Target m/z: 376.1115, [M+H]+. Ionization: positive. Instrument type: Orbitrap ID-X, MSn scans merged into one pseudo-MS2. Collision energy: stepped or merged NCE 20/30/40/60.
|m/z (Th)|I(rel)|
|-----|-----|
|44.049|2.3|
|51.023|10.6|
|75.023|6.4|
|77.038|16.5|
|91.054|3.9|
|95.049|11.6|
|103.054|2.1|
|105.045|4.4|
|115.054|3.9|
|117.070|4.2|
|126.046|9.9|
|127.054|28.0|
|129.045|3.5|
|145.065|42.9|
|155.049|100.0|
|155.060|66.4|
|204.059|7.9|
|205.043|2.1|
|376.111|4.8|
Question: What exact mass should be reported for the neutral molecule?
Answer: 375.1041
Question: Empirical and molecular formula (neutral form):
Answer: C21H17N3O2S
Question: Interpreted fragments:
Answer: 204.059 C10H10N3S+, 155.049 C11H7O+, 127.054 C10H7+, 126.046 C10H6+, 77.038 C6H5+
Question: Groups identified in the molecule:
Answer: amide, benzene ring, thiazole
Question: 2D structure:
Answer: N(CCNC(=O)c1cccc2ccccc12)C(=O)c1nc2ccccc2s1
